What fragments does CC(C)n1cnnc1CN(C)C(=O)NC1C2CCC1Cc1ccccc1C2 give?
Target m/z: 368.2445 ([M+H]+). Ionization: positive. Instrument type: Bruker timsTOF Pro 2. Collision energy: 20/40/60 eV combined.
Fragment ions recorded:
Tall (30-100%) at m/z 112.0874, 155.1300.
Medium (5-30%) at m/z 70.0406, 113.0832, 368.2450.
CCS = 198.6
